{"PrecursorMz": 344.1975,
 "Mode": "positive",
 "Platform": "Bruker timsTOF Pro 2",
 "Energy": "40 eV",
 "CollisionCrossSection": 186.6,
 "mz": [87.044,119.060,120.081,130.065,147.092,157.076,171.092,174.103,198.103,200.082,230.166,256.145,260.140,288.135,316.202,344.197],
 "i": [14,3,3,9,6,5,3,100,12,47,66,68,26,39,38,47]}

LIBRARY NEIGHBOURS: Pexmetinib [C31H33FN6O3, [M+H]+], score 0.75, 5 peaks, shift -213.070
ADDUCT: [M+H]+
FORMULA: C19H25N3O3
FRAGMENTS: 256.145 C15H18N3O+, 230.166 C14H20N3+, 174.103 C10H12N3+
SMILES: Cc1c(C(C)(C)C)nn(-c2ccccc2)c1NC(=O)C1COCCO1
